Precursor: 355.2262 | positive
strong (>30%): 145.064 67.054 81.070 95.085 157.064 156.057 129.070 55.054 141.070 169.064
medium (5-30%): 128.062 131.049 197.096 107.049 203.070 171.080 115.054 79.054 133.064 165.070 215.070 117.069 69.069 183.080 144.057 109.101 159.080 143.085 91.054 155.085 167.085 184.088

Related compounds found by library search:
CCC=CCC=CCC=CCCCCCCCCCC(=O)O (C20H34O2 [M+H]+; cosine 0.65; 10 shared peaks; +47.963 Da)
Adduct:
[M+H-2H2O]+
Give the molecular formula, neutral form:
C23H34O5
Structural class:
Benzenoids > Benzene and substituted derivatives > Phenoxyacetic acid derivatives
What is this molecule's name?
Treprostinil
Connectivity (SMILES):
CCCCCC(O)CCC1C(O)CC2Cc3c(cccc3OCC(=O)O)CC21
Instrument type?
Orbitrap ID-X
Which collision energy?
NCE 60%
